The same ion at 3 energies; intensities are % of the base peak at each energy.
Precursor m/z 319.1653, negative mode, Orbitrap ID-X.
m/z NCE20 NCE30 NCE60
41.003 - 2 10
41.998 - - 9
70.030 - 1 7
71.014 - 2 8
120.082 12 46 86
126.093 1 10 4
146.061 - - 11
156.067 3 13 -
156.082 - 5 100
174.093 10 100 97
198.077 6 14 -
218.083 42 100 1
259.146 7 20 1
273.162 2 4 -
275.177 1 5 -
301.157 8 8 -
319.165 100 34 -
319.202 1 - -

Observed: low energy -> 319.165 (C17H23N2O4-) base peak; high energy -> 156.082 (C11H10N-) base peak.
Q: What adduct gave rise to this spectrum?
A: [M-H]-
Q: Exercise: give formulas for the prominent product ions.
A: 259.146 C15H19N2O2-, 218.083 C12H12NO3-, 198.077 C9H12NO4-, 174.093 C11H12NO-, 156.082 C11H10N-, 156.067 C7H10NO3-, 146.061 C9H8NO-, 120.082 C8H10N-
Q: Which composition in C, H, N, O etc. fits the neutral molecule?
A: C17H24N2O4
Q: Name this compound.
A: 4-(2-ethylanilino)-4-oxo-2-(oxolan-2-ylmethylamino)butanoic acid
Q: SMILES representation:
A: CCc1ccccc1NC(=O)CC(NCC1CCCO1)C(=O)O
